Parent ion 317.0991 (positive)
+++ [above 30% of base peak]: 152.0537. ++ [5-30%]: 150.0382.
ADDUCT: [M+H]+
FORMULA: C13H20N2O3S2
FRAGMENTS: 152.0537 C8H10NS+, 150.0382 C8H8NS+
RDBE: 5
GROUPS: methoxy; sulfonamide; thiazole
SMILES: COCC1(S(=O)(=O)NC(c2nc(C)cs2)C2CC2)CC1
INSTRUMENT: Bruker timsTOF Pro 2
COLLISION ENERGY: 20 eV
CCS: 165.3
